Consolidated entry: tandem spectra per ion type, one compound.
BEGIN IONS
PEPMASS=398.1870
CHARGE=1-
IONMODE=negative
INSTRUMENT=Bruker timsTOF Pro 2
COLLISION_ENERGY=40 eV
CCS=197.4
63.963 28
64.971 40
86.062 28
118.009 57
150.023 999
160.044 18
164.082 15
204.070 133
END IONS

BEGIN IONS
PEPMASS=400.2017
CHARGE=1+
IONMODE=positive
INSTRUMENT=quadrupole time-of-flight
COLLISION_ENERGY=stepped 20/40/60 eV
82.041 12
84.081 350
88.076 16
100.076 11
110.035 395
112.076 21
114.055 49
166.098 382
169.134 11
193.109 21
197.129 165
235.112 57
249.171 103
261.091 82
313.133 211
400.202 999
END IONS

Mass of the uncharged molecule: 399.1943 from 398.1870 as [M-H]-; 399.1944 from 400.2017 as [M+H]+.
FORMULA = C17H29N5O4S
FRAGMENTS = from the [M+H]+ precursor, 313.133 C13H21N4O3S+; 249.171 C13H21N4O+; 166.098 C8H12N3O+; 110.035 C4H4N3O+; 84.081 C5H10N+
SMILES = CC(C)Cn1cc(NC(=O)N2CCCC(S(=O)(=O)N3CCOCC3)C2)cn1
